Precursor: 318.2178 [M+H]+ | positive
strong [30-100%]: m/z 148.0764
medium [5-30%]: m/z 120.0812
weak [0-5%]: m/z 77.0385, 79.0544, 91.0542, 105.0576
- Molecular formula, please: C18H27N3O2
- Substructure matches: amide; aniline nitrogen; benzene ring
- What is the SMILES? CN(C)c1ccc(C(=O)NCCNC(=O)CC2CCCC2)cc1
- Name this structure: 2-cyclopentyl-N-(2-{[4-(dimethylamino)phenyl]formamido}ethyl)acetamide
- MS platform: Bruker timsTOF Pro 2
- CE: 40 eV
- Collision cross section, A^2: 186.1
